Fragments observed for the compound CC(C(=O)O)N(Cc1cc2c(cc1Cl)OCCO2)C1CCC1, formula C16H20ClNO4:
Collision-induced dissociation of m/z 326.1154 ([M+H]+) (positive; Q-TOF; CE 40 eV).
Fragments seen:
large [>30%]: [183.0212 [C9H8ClO2+]]
medium [5-30%]: [155.0264 [C8H8ClO+] 157.0061 [C7H6ClO2+]]
small [<5%]: [91.0550 [C7H7+] 127.0317 [C7H8Cl+] 138.9953 [C7H4ClO+]]
CCS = 170.1
